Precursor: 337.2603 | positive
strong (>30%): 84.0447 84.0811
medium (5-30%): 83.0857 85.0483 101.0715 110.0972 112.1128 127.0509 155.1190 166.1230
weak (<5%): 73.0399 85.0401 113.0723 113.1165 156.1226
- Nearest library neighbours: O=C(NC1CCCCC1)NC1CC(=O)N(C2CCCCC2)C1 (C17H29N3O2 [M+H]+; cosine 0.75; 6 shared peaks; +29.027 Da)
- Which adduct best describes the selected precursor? [M+H]+
- Formulas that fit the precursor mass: C18H32N4O2 (+1.5 ppm), C13H33ClN8 (+4.0 ppm), C13H30F2N8 (-9.3 ppm), C14H28N10 (+9.5 ppm), C18H37FO2S (+9.5 ppm); 13 CHNOPSFCl formulas within 10 ppm
- Composition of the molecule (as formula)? C18H32N4O2
- Product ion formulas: 166.1230 C10H16NO+; 155.1190 C8H15N2O+; 127.0509 C5H7N2O2+; 112.1128 C7H14N+; 101.0715 C4H9N2O+; 84.0811 C5H10N+; 84.0447 C4H6NO+; 83.0857 C6H11+
- Resolved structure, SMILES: O=C(NCCCN1CCCC1)NC1CC(=O)N(C2CCCCC2)C1
- Name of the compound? 1-(1-cyclohexyl-5-oxopyrrolidin-3-yl)-3-[3-(pyrrolidin-1-yl)propyl]urea
- Instrument: Bruker timsTOF Pro 2
- Which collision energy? 60 eV
- Collision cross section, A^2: 181.5
